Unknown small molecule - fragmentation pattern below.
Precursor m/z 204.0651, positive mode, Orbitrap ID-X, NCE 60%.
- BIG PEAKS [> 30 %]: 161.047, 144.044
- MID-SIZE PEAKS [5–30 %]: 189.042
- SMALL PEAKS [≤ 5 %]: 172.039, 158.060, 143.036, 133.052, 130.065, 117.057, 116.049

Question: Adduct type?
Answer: [M+H]+
Question: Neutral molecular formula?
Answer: C11H9NO3
Question: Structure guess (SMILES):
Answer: COc1ccc(C(=O)O)c2cnccc12
